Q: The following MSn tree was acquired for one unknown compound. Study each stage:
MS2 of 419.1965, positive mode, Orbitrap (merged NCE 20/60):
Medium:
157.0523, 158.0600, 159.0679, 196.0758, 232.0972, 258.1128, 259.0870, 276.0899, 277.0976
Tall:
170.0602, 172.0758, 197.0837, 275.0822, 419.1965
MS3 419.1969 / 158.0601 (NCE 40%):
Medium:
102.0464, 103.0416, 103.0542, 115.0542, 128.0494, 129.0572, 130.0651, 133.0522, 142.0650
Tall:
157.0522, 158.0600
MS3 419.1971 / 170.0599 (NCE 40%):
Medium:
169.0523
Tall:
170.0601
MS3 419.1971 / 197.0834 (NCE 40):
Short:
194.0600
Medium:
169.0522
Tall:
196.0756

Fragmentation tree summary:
C25H27N2O4+, minus C15H19NO3 gives C10H8NO+
C25H27N2O4+, minus C14H19NO3 gives C11H8NO+
C25H27N2O4+, minus C12H16NO3 gives C13H11NO+
ADDUCT	[M+H]+
FORMULA	C25H26N2O4
SMILES	CCN1C(=CC=Cc2oc3ccccc3[n+]2CCCCCC(=O)[O-])Oc2ccccc21
NAME	CY2
